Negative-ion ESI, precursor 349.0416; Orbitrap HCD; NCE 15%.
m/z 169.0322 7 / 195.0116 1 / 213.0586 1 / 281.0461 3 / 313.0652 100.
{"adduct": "[M+Cl]-", "formula": "C16H14N2O3S", "fragments": "313.0652 C16H13N2O3S-; 169.0322 C8H9O2S-", "name": "2-(benzylsulfonyl)-N-(4-cyanophenyl)acetamide", "smiles": "N#Cc1ccc(NC(=O)CS(=O)(=O)Cc2ccccc2)cc1"}
